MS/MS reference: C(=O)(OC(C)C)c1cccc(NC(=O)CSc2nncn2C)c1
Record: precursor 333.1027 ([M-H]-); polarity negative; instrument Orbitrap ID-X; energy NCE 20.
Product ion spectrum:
over 30% | 114.0126 [C3H4N3S-], 259.1196, 333.1024 [C15H17N4O3S-]
5 to 30% | 250.0536 [C12H12NO3S-]
up to 5% | 128.0283 [C4H6N3S-]
